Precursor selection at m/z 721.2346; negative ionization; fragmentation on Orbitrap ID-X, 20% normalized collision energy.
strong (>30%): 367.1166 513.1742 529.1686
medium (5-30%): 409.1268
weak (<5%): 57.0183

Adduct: [M+HCOO]-
Formula: C33H40O15
Fragments: 513.1742 C27H29O10-
Groups: phenol, alcohol, methoxy, glycoside, benzene ring, prenyl
Smiles: COc1ccc(-c2oc3c(CC=C(C)C)c(OC4OC(CO)C(O)C(O)C4O)cc(O)c3c(=O)c2OC2OC(C)C(O)C(O)C2O)cc1
Name: Icariin
Main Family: Berberidaceae
